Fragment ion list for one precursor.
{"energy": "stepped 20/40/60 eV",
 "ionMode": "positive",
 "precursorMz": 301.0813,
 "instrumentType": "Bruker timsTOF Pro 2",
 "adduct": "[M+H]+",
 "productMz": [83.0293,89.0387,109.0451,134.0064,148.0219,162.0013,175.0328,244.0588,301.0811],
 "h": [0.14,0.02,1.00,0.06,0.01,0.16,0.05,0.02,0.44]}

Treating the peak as [M+H]+ leaves a neutral of 301.0813 - 1.0073 = 300.0740 Da.
Of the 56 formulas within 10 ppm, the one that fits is C16H13FN2OS (+2.5 ppm, RDBE 11).
My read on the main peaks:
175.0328 C9H7N2S+, loss of C7H7FO
162.0013 C8H4NOS+, loss of C8H10FN
134.0064 C7H4NS+, loss of C9H10FNO
109.0451 C7H6F+, loss of C9H8N2OS; fluorobenzyl
We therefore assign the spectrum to CN(Cc1cccc(F)c1)C(=O)c1ccc2ncsc2c1, a compound of formula C16H13FN2OS.
